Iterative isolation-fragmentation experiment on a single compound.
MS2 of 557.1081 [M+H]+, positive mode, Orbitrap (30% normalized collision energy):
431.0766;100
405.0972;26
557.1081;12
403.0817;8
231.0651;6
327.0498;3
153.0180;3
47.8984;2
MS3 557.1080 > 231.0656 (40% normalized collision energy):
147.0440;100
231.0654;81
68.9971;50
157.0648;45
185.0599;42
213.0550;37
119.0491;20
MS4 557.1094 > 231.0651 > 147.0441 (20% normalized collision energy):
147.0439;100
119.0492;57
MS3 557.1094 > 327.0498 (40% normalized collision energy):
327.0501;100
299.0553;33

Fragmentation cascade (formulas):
C30H21O11+ -(C17H10O7)-> C13H11O4+ -(C4H4O2)-> C9H7O2+
C30H21O11+ -(C13H10O4)-> C17H11O7+
FORMULA	C30H20O11
SMILES	O=C1c2c(O)cc(O)cc2OC(c2ccc(O)c(O)c2)C1c1c(O)cc(O)c2c(=O)cc(-c3ccc(O)cc3)oc12
NAME	3'-Hydroxy-Volkensiflavon
REPORTED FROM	Garcinia nervosa
